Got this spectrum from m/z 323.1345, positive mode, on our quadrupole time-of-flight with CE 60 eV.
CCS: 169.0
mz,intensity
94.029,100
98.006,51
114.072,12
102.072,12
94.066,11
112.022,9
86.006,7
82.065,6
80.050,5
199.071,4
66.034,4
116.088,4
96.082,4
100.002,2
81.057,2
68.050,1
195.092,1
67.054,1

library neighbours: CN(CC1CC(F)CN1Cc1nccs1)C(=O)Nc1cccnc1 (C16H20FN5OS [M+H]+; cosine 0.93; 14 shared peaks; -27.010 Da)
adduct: [M+H]+
formula: C15H19FN4OS
smiles: CN(CC1CC(F)CN1Cc1nccs1)C(=O)c1cc[nH]c1
name: N-{[(2S,4S)-4-fluoro-1-[(1,3-thiazol-2-yl)methyl]pyrrolidin-2-yl]methyl}-N-methyl-1H-pyrrole-3-carboxamide
